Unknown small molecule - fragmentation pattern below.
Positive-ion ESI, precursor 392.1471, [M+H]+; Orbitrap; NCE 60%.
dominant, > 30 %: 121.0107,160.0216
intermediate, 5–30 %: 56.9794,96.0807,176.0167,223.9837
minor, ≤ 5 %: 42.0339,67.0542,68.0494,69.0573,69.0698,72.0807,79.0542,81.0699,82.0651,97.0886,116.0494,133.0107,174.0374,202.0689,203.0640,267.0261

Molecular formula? C19H25N3O2S2
Annotated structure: C1CC(N2CCCC2)CCN(S(=O)(=O)c2cnc(-c3ccccc3)s2)C1
